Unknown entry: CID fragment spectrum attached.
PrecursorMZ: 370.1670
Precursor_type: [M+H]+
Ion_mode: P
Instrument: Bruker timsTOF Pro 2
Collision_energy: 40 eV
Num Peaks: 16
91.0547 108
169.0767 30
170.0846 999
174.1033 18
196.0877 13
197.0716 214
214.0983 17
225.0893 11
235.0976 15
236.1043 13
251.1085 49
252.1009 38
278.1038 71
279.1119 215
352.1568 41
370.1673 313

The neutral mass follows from [M+H]+ as 370.1670 - 1.0073 = 369.1597 Da.
Filtering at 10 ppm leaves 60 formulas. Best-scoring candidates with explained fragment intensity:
C19H20FN5O2 -1.0 ppm, 93%
C22H19N5O +2.1 ppm, 95%
C14H23N7O3S +3.8 ppm, 87%
C12H25F2N7S2 +4.4 ppm, 90%
C12H25FN5O5P +5.4 ppm, 84%
Note: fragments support C22H19N5O best. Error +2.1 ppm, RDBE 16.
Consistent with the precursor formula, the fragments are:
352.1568 C22H18N5+, loss of water (H2O)
279.1119 C15H13N5O+, loss of C7H7
278.1038 C15H12N5O+, loss of toluene (C7H8)
197.0716 C12H9N2O+, loss of C10H11N3
170.0846 C11H10N2+, loss of C11H10N3O
91.0547 C7H7+, loss of C15H13N5O; benzyl/tropylium
Fragment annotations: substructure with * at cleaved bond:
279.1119 *n1ccc(NC(=O)c2ccc(Nc3ccncc3)cc2)n1
278.1038 *n1ccc(NC(=O)c2ccc(Nc3ccncc3)cc2)n1
197.0716 *C(=O)c1ccc(Nc2ccncc2)cc1
170.0846 *c1ccc(Nc2ccncc2)cc1
Identification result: N-(1-benzyl-1H-pyrazol-3-yl)-4-[(pyridin-4-yl)amino]benzamide (C22H19N5O) with SMILES n1(Cc2ccccc2)ccc(NC(=O)c2ccc(Nc3ccncc3)cc2)n1.
